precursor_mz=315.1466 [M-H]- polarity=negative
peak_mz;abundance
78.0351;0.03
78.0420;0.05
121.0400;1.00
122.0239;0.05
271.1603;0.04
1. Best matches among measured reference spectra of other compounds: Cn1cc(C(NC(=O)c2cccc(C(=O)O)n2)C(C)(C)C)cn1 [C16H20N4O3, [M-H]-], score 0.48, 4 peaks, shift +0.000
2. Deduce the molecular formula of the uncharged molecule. C16H20N4O3
3. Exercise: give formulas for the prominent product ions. 122.0239 C6H4NO2-; 121.0400 C6H5N2O-; 78.0351 C5H4N-
4. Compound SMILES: CCC(NC(=O)c1cc(C(=O)O)ccn1)c1c(C)nn(C)c1C
5. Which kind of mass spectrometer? Bruker timsTOF Pro 2
6. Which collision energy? 40 eV
7. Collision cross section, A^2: 188.2
